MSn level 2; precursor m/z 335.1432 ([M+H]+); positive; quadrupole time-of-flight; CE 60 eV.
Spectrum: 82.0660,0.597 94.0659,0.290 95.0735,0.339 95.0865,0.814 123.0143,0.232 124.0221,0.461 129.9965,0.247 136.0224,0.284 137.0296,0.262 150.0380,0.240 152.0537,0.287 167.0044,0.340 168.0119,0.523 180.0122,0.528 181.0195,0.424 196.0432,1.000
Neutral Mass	334.1351
Precursor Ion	C17H23N2O3S+
Fragments	196.0432 C9H10NO2S+; 181.0195 C8H7NO2S+; 180.0122 C8H6NO2S+; 168.0119 C7H6NO2S+; 167.0044 C7H5NO2S+; 124.0221 C6H6NS+; 95.0865 C7H11+; 82.0660 C5H8N+
Formula	C17H22N2O3S
Rdbe	8
Groups	carboxylic acid, amide, piperidine, thiazole
Smiles	O=C(O)c1cnc(C2CCN(C(=O)CC3=CCCCC3)CC2)s1
